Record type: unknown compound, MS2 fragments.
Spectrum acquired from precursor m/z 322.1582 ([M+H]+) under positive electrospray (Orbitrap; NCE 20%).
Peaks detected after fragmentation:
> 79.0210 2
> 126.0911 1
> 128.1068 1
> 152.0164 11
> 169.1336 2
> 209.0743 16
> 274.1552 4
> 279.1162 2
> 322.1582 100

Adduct [M+H]+ -> M = 322.1582 - 1.0073 = 321.1509 Da
Formula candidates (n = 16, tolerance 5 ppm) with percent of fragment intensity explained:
C16H23N3O2S -0.5 ppm, 100%
C15H25ClFNO3 +0.7 ppm, 53%
C11H24ClN7S +2.1 ppm, 40%
C9H20FN9OS +4.3 ppm, 94%
The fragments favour C16H23N3O2S (-0.5 ppm; RDBE 7).
Can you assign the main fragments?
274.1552 C15H20N3O2+, loss of methanethiol (CH4S)
209.0743 C10H13N2OS+, loss of C6H11NO
152.0164 C7H6NOS+, loss of C9H18N2O
Bond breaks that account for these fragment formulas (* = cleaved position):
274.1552 *c1ncccc1C(=O)N1CCCN(C2CCOC2)CC1
152.0164 *C(=O)c1cccnc1SC
Solution: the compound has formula C16H23N3O2S and SMILES n1cccc(C(=O)N2CCCN(C3CCOC3)CC2)c1SC.
